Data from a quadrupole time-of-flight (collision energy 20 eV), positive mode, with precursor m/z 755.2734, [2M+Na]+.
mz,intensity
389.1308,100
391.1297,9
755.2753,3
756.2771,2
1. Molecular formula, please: C18H23FN2O3S
2. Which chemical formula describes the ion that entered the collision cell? C36H46F2N4NaO6S2+
